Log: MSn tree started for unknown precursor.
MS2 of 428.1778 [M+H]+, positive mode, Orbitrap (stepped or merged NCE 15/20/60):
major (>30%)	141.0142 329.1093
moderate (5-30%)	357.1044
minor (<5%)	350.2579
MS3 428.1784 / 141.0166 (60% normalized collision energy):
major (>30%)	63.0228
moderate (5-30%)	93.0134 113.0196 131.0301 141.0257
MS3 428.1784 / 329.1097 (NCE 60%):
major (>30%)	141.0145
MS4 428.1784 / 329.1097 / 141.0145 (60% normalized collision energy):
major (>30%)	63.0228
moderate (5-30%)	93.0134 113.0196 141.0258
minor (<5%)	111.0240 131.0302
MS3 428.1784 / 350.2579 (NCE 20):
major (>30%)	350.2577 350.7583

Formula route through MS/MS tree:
C23H24F2N3O3+, minus C5H9NO gives C18H15F2N2O2+, minus C11H12N2O gives C7H3F2O+
Question: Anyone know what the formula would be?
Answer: C23H23F2N3O3
Question: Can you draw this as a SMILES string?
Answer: CC(=O)Nc1ccc2c(c1)CN(C(=O)c1c(F)cccc1F)C(C(=O)N1CCCC1)C2
Question: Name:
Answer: N-[2-(2,6-DIFLUOROBENZOYL)-3-(PYRROLIDINE-1-CARBONYL)-1,2,3,4-TETRAHYDROISOQUINOLIN-7-YL]ACETAMIDE
